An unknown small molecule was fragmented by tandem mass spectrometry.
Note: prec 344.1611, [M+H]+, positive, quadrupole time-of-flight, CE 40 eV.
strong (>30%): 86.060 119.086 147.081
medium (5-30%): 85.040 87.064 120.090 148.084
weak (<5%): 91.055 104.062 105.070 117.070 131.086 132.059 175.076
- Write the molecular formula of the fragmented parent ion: C18H22N3O4+
- what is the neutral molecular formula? C18H21N3O4
- Double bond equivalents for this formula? 10
- Functional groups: amide; benzene ring; morpholine
- Top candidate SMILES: Cc1nnc(C2COCCN2C(=O)C2Cc3cc(C)c(C)cc3O2)o1
